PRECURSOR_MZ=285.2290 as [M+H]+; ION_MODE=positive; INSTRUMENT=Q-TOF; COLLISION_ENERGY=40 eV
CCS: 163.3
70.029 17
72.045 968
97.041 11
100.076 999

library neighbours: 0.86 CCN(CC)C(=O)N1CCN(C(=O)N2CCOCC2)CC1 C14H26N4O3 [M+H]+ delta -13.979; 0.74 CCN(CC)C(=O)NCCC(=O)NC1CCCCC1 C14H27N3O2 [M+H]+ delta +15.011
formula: C14H28N4O2
fragments: 100.076 C5H10NO+, 72.045 C3H6NO+
rdbe: 3
smiles: CCN(CC)C(=O)N1CCN(C(=O)N(CC)CC)CC1
